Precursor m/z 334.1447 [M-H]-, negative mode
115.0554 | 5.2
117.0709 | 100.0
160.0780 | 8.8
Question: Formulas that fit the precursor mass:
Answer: C21H21NO3 (-0.5 ppm), C12H23FN5O3P (-0.8 ppm), C14H18FN7O2 (+4.1 ppm), C13H26ClN5OS (-8.0 ppm); 42 CHNOPSFCl formulas within 10 ppm
Question: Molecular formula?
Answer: C21H21NO3
Question: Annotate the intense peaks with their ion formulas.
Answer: 160.0780 C10H10NO-, 117.0709 C9H9-, 115.0554 C9H7-
Question: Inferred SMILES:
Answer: O=C(O)C1CN(C(=O)c2cccc3c2CCC3)CC1c1ccccc1
Question: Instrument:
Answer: Bruker timsTOF Pro 2
Question: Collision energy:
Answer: 40 eV
Question: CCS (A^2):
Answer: 196.8
